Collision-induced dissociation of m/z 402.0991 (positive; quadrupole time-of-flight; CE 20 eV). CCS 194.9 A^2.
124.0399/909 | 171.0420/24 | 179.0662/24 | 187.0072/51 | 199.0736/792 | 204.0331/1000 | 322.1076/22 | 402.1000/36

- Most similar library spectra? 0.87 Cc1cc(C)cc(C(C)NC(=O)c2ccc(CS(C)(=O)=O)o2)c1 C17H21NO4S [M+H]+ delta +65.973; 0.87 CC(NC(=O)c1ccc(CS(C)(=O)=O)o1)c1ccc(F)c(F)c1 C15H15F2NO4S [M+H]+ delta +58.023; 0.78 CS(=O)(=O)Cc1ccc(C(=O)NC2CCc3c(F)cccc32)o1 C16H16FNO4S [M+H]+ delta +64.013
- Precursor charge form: [M+H]+
- Provide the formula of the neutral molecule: C18H18F3NO4S
- Top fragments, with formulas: 204.0331 C7H10NO4S+, 199.0736 C11H10F3+, 124.0399 C6H6NO2+
- Structure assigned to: 5-(methanesulfonylmethyl)-N-{1-[3-(trifluoromethyl)phenyl]cyclobutyl}furan-2-carboxamide
- Compound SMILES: C(=O)(NC1(c2cccc(C(F)(F)F)c2)CCC1)c1ccc(CS(C)(=O)=O)o1
